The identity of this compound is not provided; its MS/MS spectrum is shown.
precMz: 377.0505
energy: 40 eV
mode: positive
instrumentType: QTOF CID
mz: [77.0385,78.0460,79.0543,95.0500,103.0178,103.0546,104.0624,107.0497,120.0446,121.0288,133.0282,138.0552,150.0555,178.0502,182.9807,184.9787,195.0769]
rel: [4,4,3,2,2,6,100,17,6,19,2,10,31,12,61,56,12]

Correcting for [M+H]+, the parent compound comes out at 377.0505 - 1.0073 = 376.0432 Da.
Elemental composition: C17H17BrN2O3, +2.6 ppm, RDBE 10.
Given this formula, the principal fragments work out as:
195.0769 C9H11N2O3+, loss of C8H7Br
182.9807 C8H8Br+, loss of C9H10N2O3
178.0502 C9H8NO3+, loss of C8H10BrN
150.0555 C8H8NO2+, loss of C9H10BrNO
121.0288 C7H5O2+, loss of C10H13BrN2O
107.0497 C7H7O+, loss of C10H11BrN2O2
104.0624 C8H8+, loss of C9H10BrN2O3
The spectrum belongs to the C17H17BrN2O3 compound CC(NC(=O)c1ccc(OCC(N)=O)cc1)c1ccc(Br)cc1.
